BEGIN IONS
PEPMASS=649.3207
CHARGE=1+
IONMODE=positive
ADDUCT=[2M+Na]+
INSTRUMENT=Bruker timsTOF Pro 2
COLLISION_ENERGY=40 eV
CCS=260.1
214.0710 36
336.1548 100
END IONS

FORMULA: C15H19N7O
SMILES: Cc1cc(C)n2nc(C(=O)NC(C)c3cnn(C)c3C)nc2n1
